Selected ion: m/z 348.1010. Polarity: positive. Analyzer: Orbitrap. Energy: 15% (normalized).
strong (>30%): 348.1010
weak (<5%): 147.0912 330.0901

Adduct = [M+H]+
Precursor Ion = C16H18N3O4S+
Formula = C16H17N3O4S
Smiles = Cc1ncc2c(n1)CCC(NS(=O)(=O)c1cccc(C(=O)O)c1)C2
